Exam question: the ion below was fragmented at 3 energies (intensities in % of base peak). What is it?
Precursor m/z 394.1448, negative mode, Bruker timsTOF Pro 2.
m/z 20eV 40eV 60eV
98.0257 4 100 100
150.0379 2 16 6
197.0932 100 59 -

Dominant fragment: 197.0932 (C9H13N2O3-) at low energy, 98.0257 (C4H4NO2-) at high energy.
Adduct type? [M+HCOO]-. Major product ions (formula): 197.0932 C9H13N2O3-; 150.0379 C8H8NS-; 98.0257 C4H4NO2-. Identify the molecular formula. C17H23N3O3S. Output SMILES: C(CC(=O)NC(C)C(=O)NCC)C(=O)N1CCSc2ccccc21. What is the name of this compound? 4-(3,4-dihydro-2H-1,4-benzothiazin-4-yl)-N-[1-(ethylcarbamoyl)ethyl]-4-oxobutanamide.
